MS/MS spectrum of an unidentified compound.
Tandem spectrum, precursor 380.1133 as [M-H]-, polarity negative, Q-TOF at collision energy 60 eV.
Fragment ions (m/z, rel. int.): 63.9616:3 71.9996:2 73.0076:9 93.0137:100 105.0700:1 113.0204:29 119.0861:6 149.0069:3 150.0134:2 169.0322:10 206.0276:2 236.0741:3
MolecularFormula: C19H21F2NO3S. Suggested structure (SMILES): CCc1ccccc1S(=O)(=O)NC1(c2ccc(F)cc2F)CCOCC1.
